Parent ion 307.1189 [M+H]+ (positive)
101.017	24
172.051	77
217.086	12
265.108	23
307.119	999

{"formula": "C17H14N4O2", "precursor_ion": "C17H15N4O2+", "fragments": "172.051 C9H6N3O+", "groups": "amide; ketone; benzene ring; pyridine; pyrazole", "smiles": "CC(=O)c1cccc(NC(=O)c2ccc(-n3cccn3)nc2)c1", "instrument": "Orbitrap ID-X", "collision_energy": "20% (normalized)"}
